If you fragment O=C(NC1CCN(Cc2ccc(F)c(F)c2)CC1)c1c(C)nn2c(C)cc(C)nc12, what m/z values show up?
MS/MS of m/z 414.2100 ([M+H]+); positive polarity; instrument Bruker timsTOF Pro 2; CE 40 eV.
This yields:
127.036 <6> [C7H5F2+] 187.098 <3> [C10H11N4+] 188.083 <100> [C10H10N3O+] 210.109 <3> [C12H14F2N+]
